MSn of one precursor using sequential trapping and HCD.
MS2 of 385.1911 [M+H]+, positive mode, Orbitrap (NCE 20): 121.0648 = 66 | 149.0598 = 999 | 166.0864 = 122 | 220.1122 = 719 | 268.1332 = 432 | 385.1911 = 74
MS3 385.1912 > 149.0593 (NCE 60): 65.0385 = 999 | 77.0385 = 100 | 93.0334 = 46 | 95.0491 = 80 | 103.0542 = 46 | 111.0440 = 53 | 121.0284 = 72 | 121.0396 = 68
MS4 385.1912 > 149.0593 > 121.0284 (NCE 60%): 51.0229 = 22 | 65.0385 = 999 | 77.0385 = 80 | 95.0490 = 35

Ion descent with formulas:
C25H25N2O2+ -(C16H16N2)-> C9H9O2+ -(C2H4)-> C7H5O2+
1. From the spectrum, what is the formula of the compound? C25H24N2O2
2. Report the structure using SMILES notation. CCOc1ccccc1C(=O)NCC(c1ccccc1)c1c[nH]c2ccccc12
3. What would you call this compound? 2-ethoxy-N-[2-(1H-indol-3-yl)-2-phenylethyl]benzamide
